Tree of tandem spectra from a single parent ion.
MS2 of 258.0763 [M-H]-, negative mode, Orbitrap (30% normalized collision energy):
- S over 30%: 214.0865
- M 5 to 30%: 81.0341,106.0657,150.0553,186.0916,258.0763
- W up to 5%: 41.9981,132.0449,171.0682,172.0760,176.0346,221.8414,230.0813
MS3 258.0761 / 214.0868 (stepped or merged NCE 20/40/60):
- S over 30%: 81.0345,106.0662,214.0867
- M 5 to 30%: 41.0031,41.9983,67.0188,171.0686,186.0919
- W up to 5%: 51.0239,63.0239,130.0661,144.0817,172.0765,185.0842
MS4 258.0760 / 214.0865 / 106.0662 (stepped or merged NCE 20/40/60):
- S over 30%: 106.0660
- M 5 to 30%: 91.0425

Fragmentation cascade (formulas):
C14H12NO4-, minus CO2 gives C13H12NO2-, minus C6H4O2 gives C7H8N-
formula	C14H13NO4
smiles	Cc1cc(NC(=O)c2ccoc2C)ccc1C(=O)O
